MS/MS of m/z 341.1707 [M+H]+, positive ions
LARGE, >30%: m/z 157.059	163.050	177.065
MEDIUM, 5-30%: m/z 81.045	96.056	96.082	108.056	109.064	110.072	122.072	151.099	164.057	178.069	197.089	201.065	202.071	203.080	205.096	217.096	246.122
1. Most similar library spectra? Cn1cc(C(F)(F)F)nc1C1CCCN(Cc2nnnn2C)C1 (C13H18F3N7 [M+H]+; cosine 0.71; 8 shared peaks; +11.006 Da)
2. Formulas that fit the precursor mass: C19H29ClOS (+1.9 ppm), C15H19F3N6 (+3.2 ppm), C16H27ClF2O3 (+5.1 ppm), C15H25N4O3P (-8.8 ppm), C18H26FO3P (+9.0 ppm); 46 CHNOPSFCl formulas within 10 ppm
3. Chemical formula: C15H19F3N6
4. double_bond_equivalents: 8
5. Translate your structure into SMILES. FC(F)(F)c1cn(C)c(C2CCCN(Cc3nccc(N)n3)C2)n1
6. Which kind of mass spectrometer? Bruker timsTOF Pro 2
7. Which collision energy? 60 eV
